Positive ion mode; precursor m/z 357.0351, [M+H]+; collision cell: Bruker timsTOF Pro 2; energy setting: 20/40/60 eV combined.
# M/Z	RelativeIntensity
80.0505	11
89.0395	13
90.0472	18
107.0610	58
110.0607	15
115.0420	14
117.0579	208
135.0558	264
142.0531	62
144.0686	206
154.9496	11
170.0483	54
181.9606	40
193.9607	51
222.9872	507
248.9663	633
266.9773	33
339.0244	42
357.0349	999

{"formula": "C16H13BrN4O", "smiles": "Cc1ccncc1NC(=O)c1cn(-c2ccc(Br)cc2)cn1"}
